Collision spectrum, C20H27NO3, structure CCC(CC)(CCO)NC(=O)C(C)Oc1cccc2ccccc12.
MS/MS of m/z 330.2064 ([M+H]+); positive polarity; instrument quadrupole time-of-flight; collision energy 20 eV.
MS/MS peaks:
[97.1019, 6], [171.0810, 100]
[199.0758, 20], [216.1025, 50]
Ion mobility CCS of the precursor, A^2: 178.7
